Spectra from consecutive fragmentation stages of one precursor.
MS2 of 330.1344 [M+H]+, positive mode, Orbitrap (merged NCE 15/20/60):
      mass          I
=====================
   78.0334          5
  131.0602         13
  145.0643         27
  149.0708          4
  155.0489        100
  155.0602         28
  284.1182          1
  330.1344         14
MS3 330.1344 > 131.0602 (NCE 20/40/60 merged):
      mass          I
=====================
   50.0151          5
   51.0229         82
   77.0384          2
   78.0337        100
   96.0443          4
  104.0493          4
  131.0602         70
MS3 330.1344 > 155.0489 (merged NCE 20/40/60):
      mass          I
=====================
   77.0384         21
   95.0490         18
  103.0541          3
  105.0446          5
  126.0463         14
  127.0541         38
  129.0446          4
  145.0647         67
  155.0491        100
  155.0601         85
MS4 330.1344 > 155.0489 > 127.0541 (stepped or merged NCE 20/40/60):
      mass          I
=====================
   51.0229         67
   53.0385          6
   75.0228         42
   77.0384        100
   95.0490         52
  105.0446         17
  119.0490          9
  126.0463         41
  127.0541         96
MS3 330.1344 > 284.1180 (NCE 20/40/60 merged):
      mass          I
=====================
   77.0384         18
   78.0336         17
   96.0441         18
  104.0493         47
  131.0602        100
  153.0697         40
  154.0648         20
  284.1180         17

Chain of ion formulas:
C19H16N5O+ -(C8H9N5)-> C11H7O+ -(CO)-> C10H7+
C19H16N5O+ -(H2N2O)-> C19H14N3+
Question: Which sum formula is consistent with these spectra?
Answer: C19H15N5O
Question: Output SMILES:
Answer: O=C(NCc1cn(-c2cccnc2)nn1)c1cccc2ccccc12
